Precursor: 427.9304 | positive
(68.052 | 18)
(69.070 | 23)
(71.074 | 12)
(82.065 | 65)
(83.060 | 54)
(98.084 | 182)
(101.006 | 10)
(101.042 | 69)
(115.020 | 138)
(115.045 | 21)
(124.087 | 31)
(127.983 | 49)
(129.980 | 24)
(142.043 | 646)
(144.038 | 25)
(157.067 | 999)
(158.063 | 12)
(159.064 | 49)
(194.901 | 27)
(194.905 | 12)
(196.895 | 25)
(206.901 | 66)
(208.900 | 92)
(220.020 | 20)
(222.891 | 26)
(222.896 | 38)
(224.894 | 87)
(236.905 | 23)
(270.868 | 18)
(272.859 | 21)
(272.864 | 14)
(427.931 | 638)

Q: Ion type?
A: [M+H]+
Q: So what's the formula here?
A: C12H12BrClFN3O2S2
Q: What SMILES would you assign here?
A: CC(C)(C)c1nnc(NS(=O)(=O)c2c(Cl)cc(F)cc2Br)s1
Q: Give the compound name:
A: 2-bromo-N-(5-tert-butyl-1,3,4-thiadiazol-2-yl)-6-chloro-4-fluorobenzene-1-sulfonamide
Q: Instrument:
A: Bruker timsTOF Pro 2
Q: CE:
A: 20/40/60 eV combined
Q: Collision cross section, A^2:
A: 179.8
